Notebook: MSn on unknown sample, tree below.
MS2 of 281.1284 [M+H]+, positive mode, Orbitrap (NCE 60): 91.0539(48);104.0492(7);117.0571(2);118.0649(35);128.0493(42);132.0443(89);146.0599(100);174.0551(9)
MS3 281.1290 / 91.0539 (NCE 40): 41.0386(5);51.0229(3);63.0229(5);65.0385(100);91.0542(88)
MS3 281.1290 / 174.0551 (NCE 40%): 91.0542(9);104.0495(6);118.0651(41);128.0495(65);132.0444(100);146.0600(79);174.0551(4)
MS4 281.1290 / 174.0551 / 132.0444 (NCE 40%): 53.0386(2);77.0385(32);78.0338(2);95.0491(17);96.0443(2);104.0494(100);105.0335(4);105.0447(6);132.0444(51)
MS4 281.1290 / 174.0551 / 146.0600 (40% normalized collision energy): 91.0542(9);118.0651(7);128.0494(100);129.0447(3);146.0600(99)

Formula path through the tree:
C17H17N2O2+, minus C10H10N2O2 gives C7H7+
C17H17N2O2+, minus C7H9N gives C10H8NO2+, minus C2H2O gives C8H6NO+
C17H17N2O2+, minus C7H9N gives C10H8NO2+, minus CO gives C9H8NO+
{"formula": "C17H16N2O2", "smiles": "O=C(O)C(NCc1ccccc1)c1c[nH]c2ccccc12", "name": "(benzylamino)(1H-indol-3-yl)acetic acid"}
